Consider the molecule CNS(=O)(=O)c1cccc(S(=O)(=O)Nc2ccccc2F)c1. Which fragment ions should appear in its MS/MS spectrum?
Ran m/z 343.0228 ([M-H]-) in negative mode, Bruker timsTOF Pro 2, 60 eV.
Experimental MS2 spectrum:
63.9638:6 88.0196:6 89.0280:68 90.0358:17 92.0270:3 92.9893:22 93.9966:4 105.0222:5 105.0582:7 109.0340:100 110.0415:76 152.9893:8 169.0201:21 172.9949:10 184.0559:5 249.0264:8
